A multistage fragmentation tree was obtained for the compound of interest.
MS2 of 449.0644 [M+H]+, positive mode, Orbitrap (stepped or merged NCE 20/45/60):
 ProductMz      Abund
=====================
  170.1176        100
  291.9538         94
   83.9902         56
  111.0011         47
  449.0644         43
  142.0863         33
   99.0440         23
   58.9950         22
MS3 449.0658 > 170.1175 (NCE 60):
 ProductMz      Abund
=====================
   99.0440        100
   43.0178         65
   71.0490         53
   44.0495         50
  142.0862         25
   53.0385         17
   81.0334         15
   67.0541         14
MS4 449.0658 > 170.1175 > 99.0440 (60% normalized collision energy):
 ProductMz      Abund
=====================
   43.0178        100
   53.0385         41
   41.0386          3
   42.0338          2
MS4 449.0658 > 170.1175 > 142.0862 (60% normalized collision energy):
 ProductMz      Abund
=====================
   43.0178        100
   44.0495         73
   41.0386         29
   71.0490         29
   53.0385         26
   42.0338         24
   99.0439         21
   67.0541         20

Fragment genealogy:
C19H22BrN4O2S+ -(C10H6BrN3S)-> C9H16NO2+ -(C4H9N)-> C5H7O2+
C19H22BrN4O2S+ -(C10H6BrN3S)-> C9H16NO2+ -(C2H4)-> C7H12NO2+
Question: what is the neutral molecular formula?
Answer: C19H21BrN4O2S
Question: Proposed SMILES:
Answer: CCOC(=O)C1CCCN(Cc2cn3c(-c4ccc(Br)cc4)nnc3s2)C1
